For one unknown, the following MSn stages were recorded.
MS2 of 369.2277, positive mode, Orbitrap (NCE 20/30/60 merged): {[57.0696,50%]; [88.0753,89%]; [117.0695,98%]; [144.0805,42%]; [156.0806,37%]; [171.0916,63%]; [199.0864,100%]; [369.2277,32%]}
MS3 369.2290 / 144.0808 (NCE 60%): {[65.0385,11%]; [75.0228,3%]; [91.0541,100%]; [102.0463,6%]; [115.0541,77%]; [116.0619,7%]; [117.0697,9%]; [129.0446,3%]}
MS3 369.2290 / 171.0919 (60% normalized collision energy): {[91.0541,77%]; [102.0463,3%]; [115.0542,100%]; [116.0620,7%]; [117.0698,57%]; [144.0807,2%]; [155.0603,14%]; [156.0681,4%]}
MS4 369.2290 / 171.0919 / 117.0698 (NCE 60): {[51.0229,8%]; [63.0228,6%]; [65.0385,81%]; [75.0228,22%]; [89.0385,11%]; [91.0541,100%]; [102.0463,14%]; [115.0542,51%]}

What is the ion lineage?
C21H29N4O2+, minus C11H19N3O2 gives C10H10N+
C21H29N4O2+, minus C10H18N2O2 gives C11H11N2+, minus C2H2N2 gives C9H9+
Precursor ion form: [M+H]+
Which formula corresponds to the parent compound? C21H28N4O2
Please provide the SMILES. Cc1ccc(C(CNc2oc(C(C)(C)C)nc2C#N)N2CCOCC2)cc1
Name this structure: 2-tert-butyl-5-{[2-(4-methylphenyl)-2-(morpholin-4-yl)ethyl]amino}-1,3-oxazole-4-carbonitrile
